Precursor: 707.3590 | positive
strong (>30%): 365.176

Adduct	[2M+Na]+
Formula	C19H23FN4O
Instrument	Bruker timsTOF Pro 2
Collision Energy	20 eV
Ccs	268.7
